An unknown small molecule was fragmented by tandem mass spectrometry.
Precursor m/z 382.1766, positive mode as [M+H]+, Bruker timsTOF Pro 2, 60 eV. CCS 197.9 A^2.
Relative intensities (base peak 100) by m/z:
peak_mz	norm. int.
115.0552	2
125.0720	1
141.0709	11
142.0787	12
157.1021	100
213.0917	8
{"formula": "C21H23N3O4", "smiles": "C1(=O)NC(=O)C2(CCCN(C(=O)c3ccc(-c4cccc(C(C)C)c4)o3)C2)N1"}
